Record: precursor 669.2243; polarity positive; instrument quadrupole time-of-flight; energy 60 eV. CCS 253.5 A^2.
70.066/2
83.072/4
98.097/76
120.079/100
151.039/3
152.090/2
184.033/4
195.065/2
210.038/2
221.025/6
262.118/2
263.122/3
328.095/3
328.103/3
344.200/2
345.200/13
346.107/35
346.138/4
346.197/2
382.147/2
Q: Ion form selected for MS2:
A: [2M+Na]+
Q: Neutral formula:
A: C16H18FNO5
Q: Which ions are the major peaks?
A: 346.107 C16H18FNNaO5+; 120.079 C6H11NNa+; 98.097 C6H12N+
Q: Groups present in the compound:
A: carboxylic acid, ester, amide, methoxy, benzene ring, piperidine, aryl fluoride
Q: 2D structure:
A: COC(=O)c1cc(F)cc(C(=O)N2CCCC(C)C2C(=O)O)c1
Q: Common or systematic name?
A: 1-[3-fluoro-5-(methoxycarbonyl)benzoyl]-3-methylpiperidine-2-carboxylic acid
